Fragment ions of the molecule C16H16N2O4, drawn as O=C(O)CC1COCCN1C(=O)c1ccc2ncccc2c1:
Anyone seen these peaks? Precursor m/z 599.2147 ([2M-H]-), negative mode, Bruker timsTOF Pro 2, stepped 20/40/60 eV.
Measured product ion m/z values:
strong (>30%): 299.1043 [C16H15N2O4-]
medium (5-30%): 255.1143 [C15H15N2O2-]
weak (<5%): 197.0724 [C12H9N2O-]
